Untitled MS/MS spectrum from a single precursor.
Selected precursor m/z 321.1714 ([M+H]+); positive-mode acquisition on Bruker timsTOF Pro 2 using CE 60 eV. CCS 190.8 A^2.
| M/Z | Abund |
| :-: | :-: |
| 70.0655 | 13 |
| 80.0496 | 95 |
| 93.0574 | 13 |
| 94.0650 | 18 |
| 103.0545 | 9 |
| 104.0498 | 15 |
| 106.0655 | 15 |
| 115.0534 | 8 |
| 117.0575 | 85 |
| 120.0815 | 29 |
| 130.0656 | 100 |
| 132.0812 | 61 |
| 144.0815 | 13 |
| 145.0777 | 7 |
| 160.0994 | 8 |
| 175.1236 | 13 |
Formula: C19H20N4O. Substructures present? amide, tertiary amine, nitrile, benzene ring, pyridine, piperidine. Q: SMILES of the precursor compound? N#Cc1ccc(NC(=O)CN2CCC(c3ccncc3)CC2)cc1.
